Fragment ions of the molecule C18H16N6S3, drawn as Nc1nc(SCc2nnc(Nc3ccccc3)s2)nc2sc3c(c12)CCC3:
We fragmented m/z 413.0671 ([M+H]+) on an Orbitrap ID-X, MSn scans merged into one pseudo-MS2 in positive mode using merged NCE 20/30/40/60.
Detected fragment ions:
{58.995, 6}
{77.038, 8} [C6H5+]
{95.049, 4}
{109.011, 3}
{129.045, 11}
{136.021, 10}
{163.032, 33}
{165.048, 5}
{190.043, 18} [C9H8N3S+]
{207.004, 14} [C9H7N2S2+]
{208.054, 4}
{224.031, 100} [C9H10N3S2+]
{413.066, 8} [C18H17N6S3+]
